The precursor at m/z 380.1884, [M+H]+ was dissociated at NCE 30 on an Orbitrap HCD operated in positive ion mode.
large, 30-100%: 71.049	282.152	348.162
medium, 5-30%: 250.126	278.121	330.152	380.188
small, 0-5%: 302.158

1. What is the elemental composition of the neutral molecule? C20H29NO4S
2. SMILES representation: CCC(C)(C)C1CCc2c(sc(NC(=O)C3CCCO3)c2C(=O)OC)C1
